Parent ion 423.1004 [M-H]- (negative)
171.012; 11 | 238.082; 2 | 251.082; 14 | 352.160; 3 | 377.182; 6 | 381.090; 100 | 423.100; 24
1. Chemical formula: C22H20N2O5S
2. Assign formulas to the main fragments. 381.090 C20H17N2O4S-; 251.082 C15H11N2O2-; 171.012 C7H7O3S-
3. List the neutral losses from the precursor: C2H2O (ketene) to 381.090
4. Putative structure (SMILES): COc1ccc(S(=O)(=O)N(C(C)=O)c2ccccc2C=Cc2cc[n+]([O-])cc2)cc1
5. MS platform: Orbitrap ID-X
6. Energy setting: 15% (normalized)
